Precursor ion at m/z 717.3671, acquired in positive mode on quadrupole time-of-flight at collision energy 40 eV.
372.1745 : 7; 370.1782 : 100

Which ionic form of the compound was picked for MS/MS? [2M+Na]+
Theoretical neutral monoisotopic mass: 347.1879
Elemental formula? C15H29N3O4S
Degree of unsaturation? 3
